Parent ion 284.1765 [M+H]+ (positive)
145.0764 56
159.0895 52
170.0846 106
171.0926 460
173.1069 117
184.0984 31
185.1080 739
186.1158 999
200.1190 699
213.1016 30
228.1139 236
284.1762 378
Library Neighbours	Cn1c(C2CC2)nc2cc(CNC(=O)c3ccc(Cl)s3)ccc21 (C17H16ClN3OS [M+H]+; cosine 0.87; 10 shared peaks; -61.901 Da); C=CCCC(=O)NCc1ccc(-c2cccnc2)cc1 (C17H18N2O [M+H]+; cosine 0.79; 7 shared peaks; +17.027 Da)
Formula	C17H21N3O
Smiles	Cn1c(C2CC2)nc2cc(CNC(=O)CC3CC3)ccc21
Name	2-cyclopropyl-N-[(2-cyclopropyl-1-methyl-1H-1,3-benzodiazol-5-yl)methyl]acetamide
Instrument	Bruker timsTOF Pro 2
Collision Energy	40 eV
Ccs	176.7
